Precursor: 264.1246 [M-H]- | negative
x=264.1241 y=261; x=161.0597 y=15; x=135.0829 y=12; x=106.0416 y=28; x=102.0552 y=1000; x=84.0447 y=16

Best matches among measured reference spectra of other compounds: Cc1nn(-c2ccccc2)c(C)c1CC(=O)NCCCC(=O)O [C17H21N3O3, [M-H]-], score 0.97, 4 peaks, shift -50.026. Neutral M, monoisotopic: 265.1314. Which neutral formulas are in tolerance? C14H19NO4 (+1.8 ppm), C8H20N5O3P (+5.7 ppm), C7H16FN7O3 (+7.6 ppm); 12 CHNOPSFCl formulas within 10 ppm. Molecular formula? C14H19NO4. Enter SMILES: CCOc1ccc(CC(=O)NCCCC(=O)O)cc1. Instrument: Bruker timsTOF Pro 2. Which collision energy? 20 eV. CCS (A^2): 227.8.
